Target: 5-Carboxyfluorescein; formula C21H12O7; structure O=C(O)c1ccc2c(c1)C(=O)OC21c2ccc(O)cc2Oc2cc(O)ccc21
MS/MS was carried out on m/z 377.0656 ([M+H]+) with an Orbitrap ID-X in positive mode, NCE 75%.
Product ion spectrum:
Major: [202.078, 203.086, 215.086, 231.081, 258.068 [C18H10O2+], 259.076 [C18H11O2+], 287.071 [C19H11O3+], 333.076 [C20H13O5+]]
